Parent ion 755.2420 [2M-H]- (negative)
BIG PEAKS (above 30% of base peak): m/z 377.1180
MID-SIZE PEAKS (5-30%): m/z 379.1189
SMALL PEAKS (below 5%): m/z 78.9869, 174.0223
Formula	C18H22N2O5S
Smiles	C1(C(NC(=O)c2ccc(CNS(C)(=O)=O)o2)c2ccc(OC)cc2)CC1
Name	N-[cyclopropyl(4-methoxyphenyl)methyl]-5-(methanesulfonamidomethyl)furan-2-carboxamide
Instrument	Bruker timsTOF Pro 2
Collision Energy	40 eV
Ccs	260.9
